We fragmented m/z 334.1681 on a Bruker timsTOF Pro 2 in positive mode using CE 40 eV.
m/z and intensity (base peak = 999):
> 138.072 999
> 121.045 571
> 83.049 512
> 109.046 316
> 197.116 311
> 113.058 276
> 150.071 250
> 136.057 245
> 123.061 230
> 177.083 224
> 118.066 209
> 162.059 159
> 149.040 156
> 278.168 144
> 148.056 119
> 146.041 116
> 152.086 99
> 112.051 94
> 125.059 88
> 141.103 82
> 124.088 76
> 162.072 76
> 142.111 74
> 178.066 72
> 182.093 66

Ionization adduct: [M+H]+. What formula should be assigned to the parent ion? C16H21FN5O2+. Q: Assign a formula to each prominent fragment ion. 150.071 C9H9FN+, 138.072 C8H9FN+, 136.057 C8H7FN+, 123.061 C8H8F+, 121.045 C8H6F+, 113.058 C6H9O2+, 109.046 C7H6F+, 83.049 C5H7O+. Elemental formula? C16H20FN5O2. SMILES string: Cc1nnnn1C(Cc1cccc(F)c1)C(=O)NCC1CCOC1.
